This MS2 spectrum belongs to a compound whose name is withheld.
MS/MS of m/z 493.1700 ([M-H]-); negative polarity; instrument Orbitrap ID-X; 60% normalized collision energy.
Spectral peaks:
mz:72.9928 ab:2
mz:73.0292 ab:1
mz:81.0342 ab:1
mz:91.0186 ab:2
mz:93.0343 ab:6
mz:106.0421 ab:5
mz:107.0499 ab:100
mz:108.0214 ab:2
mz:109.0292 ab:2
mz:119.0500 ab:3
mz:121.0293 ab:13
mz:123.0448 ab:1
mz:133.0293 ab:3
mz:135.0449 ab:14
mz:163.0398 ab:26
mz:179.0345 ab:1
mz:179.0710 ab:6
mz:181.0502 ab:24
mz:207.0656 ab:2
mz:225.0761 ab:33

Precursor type [M-H]-; M(neutral) = 493.1700 + 1.0073 = 494.1773 Da.
Neutral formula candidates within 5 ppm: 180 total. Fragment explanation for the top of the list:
C17H27FN6O10 0.0 ppm, 100%
C23H33F3O4S2 +0.1 ppm, 100%
C25H31FO7S -0.4 ppm, 100%
C21H22N10O5 -0.4 ppm, 100%
C24H30O11 -3.1 ppm, 100%
Tie-break: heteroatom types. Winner C24H30O11 (-3.1 ppm, RDBE 10); runner-up C21H22N10O5 needs more element kinds.
Assign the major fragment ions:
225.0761 C11H13O5-, loss of C13H16O6
181.0502 C9H9O4-, loss of C15H20O7
179.0710 C10H11O3-, loss of C14H18O8
163.0398 C9H7O3-, loss of C15H22O8
135.0449 C8H7O2-, loss of C16H22O9
121.0293 C7H5O2-, loss of C17H24O9
107.0499 C7H7O-, loss of C17H22O10
106.0421 C7H6O-, loss of C17H23O10
93.0343 C6H5O-, loss of C18H24O10
Candidate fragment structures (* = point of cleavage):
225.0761 *OC(=O)C(O)(Cc1ccc(O)cc1)C(C)O
181.0502 *OC(=O)C(*)(O)Cc1ccc(O)cc1
179.0710 *C(O)(Cc1ccc(O)cc1)C(C)O
163.0398 *C(=O)C(*)(O)Cc1ccc(O)cc1
Conclusion: challenge-204, C24H30O11, CC(O)C(O)(Cc1ccc(O)cc1)C(=O)OCc1ccc(OC2OC(CO)C(O)C(O)C2O)cc1.
